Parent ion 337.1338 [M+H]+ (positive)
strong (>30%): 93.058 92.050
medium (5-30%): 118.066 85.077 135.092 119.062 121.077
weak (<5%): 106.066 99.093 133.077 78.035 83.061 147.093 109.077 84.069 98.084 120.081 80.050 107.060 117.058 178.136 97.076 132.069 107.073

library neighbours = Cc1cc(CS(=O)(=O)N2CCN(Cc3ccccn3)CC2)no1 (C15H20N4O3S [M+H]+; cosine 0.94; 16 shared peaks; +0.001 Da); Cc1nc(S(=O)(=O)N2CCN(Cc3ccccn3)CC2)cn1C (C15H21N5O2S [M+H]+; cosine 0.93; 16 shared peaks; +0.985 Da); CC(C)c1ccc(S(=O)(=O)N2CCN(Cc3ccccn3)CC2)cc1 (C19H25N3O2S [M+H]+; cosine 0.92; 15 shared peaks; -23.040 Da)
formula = C15H20N4O3S
smiles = Cc1conc1CS(=O)(=O)N1CCN(Cc2ccccn2)CC1
name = 1-[(4-methyl-1,2-oxazol-3-yl)methanesulfonyl]-4-[(pyridin-2-yl)methyl]piperazine
instrument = Bruker timsTOF Pro 2
collision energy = 60 eV
ccs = 174.7
